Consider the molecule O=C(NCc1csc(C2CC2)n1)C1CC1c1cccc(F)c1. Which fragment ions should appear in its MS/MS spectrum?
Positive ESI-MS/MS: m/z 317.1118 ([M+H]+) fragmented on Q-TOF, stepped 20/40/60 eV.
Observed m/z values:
Large (>30%): 138.038 [C7H8NS+],317.113 [C17H18FN2OS+],145.045 [C10H6F+],135.061 [C9H8F+] | Medium (5-30%): 163.056 [C10H8FO+],115.055 [C9H7+],155.064,109.046 [C7H6F+],70.995,133.045 [C9H6F+],125.039 [C10H5+],140.034 | Small (<5%): 173.051,172.006,68.050 [C4H6N+]
